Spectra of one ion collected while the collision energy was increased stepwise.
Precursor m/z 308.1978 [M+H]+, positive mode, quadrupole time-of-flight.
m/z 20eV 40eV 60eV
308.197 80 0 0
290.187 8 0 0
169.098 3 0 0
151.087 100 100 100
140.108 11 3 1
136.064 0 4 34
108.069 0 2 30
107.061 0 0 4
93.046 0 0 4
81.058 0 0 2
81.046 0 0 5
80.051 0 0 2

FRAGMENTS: 151.087 C8H11N2O+; 140.108 C8H14NO+; 136.064 C7H8N2O+; 108.069 C6H8N2+
FORMULA: C16H25N3O3
SMILES: CC(C)c1cc(C(=O)N2CCCCC2CCC(=O)O)nn1C
